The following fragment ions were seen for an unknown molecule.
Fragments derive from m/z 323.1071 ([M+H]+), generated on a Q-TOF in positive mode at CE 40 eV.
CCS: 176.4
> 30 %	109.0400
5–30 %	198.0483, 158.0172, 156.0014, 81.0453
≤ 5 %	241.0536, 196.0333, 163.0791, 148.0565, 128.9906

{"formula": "C15H16ClFN4O", "smiles": "O=C(Cc1ncc[nH]1)NC1CCN(c2ccc(F)c(Cl)c2)C1", "name": "N-[1-(3-chloro-4-fluorophenyl)pyrrolidin-3-yl]-2-(1H-imidazol-2-yl)acetamide"}
